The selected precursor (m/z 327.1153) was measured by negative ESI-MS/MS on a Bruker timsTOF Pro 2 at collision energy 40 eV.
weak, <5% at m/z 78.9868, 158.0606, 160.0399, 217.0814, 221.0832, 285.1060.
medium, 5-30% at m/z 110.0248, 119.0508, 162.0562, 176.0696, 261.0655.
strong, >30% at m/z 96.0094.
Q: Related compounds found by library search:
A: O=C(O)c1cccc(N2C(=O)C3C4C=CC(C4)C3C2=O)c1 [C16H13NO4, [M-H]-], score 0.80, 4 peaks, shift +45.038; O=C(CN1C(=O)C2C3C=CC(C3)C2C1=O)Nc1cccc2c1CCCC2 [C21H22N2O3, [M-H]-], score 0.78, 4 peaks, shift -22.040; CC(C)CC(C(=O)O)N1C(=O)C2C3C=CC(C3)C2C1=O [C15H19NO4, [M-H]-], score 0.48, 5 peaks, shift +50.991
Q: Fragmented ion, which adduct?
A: [M-H]-
Q: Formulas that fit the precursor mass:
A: C18H17FN2O3 (+0.8 ppm), C11H14F2N8O2 (+5.5 ppm), C18H20ClF3 (+6.1 ppm), C11H22FN2O6P (+8.0 ppm), C12H26Cl2N4S (-9.0 ppm); 59 CHNOPSFCl formulas within 10 ppm
Q: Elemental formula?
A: C18H17FN2O3
Q: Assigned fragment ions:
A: 285.1060 C16H14FN2O2-, 162.0562 C9H8NO2-, 158.0606 C10H8NO-, 110.0248 C5H4NO2-, 96.0094 C4H2NO2-
Q: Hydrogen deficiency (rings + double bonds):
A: 11
Q: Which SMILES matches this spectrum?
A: O=C(CN1C(=O)C2C3C=CC(C3)C2C1=O)NCc1cccc(F)c1
